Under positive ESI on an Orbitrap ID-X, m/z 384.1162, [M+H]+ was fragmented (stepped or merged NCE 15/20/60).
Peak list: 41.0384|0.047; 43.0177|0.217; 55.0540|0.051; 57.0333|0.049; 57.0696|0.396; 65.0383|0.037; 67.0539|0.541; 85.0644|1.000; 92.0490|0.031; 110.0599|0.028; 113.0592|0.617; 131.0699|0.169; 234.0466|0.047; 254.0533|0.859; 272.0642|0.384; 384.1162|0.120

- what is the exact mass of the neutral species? 383.1093
- Deduce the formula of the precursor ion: C17H17F3N3O4+
- Assign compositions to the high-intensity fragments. 254.0533 C11H7F3N3O+, 113.0592 C6H9O2+, 85.0644 C5H9O+, 67.0539 C5H7+, 57.0696 C4H9+
- Diagnostic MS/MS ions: 57.0696 = butyl cation
- Formula: C17H16F3N3O4
- Functional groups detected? carboxylic acid, amide, benzene ring, pyrazole, trifluoromethyl
- Structural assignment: O=C(O)c1cnn(-c2cccc(NC(=O)C3CCCOC3)c2)c1C(F)(F)F
